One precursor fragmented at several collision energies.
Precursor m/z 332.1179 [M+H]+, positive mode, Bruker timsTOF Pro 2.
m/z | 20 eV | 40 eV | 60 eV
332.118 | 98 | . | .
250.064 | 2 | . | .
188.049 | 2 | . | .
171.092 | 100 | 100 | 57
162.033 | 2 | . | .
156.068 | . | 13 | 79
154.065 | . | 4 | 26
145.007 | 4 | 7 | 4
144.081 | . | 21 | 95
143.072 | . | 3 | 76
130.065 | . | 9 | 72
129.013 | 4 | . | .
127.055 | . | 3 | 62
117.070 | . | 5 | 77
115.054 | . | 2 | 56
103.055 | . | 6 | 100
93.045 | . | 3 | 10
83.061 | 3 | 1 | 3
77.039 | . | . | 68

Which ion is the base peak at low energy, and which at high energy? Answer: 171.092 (C11H11N2+) and 103.055 (C8H7+), respectively.
{"formula": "C15H17N5O2S", "smiles": "c1(-n2cccn2)cccc(C(C)NS(=O)(=O)c2cnn(C)c2)c1"}
